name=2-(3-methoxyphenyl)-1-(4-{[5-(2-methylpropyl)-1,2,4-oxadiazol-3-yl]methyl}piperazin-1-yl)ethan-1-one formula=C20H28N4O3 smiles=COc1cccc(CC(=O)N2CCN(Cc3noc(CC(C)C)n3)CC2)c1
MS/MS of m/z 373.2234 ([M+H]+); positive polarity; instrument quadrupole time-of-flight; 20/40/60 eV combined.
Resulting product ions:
big peaks [>30%] | 99.0920 [C5H11N2+], 121.0653 [C8H9O+], 247.1449 [C14H19N2O2+]
mid-size peaks [5-30%] | 70.0653 [C4H8N+], 91.0543 [C7H7+], 192.1026 [C11H14NO2+], 204.1024 [C12H14NO2+], 225.1714 [C11H21N4O+], 373.2237 [C20H29N4O3+]
small peaks [<5%] | 77.0387 [C6H5+], 83.0608 [C4H7N2+], 84.0682 [C4H8N2+], 218.1183 [C13H16NO2+], 289.1661 [C15H21N4O2+]
Collision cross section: 194.9
